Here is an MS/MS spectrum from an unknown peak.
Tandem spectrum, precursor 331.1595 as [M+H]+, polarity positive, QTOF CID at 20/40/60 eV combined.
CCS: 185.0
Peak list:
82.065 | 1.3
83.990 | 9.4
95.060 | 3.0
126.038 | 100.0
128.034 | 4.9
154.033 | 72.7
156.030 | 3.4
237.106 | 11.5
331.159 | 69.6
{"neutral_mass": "330.1514", "precursor_ion": "C17H23N4OS+", "formula": "C17H22N4OS", "smiles": "CCCc1ncc(C(=O)N2CCC(Nc3cccnc3)CC2)s1"}
